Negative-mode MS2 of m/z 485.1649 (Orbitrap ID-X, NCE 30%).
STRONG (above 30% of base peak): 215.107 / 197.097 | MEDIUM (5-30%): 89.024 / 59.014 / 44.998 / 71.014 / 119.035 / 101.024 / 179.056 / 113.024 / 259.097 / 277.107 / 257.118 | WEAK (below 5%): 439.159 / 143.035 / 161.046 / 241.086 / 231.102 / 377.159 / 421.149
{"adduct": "[M+HCOO]-", "formula": "C21H28O10", "smiles": "CC1=C2C(=O)C=C(COC3OC(CO)C(O)C(O)C3O)C2C2OC(=O)C(C)C2C(O)C1", "name": "Cichorioside B"}
